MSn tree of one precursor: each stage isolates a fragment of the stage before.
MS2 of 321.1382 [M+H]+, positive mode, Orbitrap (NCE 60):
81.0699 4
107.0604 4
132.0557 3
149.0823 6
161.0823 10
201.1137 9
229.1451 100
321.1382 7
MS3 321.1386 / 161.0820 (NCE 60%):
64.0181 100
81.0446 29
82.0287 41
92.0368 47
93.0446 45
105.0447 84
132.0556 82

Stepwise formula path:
C15H21N4O2S+, minus C7H12O2S gives C8H9N4+
Formula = C15H20N4O2S
Smiles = C1CN(c2nc(C)nc3[nH]ccc23)CC2(C1)CCS(=O)(=O)C2
